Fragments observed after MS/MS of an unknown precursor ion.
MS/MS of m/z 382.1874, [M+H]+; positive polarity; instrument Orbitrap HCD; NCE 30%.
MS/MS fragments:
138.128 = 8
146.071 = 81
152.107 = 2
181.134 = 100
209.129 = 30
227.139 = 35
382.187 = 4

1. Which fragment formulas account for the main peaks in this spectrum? 209.129 C11H17N2O2+, 181.134 C10H17N2O+, 146.071 C8H8N3+, 138.128 C9H16N+
2. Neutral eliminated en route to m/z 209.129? C9H7N3O
3. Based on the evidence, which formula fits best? C20H23N5O3
4. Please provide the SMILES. C1(C)CC(C)CC2(C1)NC(=O)N(CC(=O)Nc1ccc3nccnc3c1)C2=O
